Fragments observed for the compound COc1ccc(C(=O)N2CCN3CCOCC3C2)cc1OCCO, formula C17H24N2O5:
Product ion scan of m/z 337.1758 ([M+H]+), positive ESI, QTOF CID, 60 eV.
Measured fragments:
mz|Height
151.040|100.0
123.045|82.0
108.021|57.7
77.039|25.6
93.034|13.1
95.050|10.9
195.066|8.5
80.027|6.4
136.016|5.9
65.039|4.8
CCS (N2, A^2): 183.6
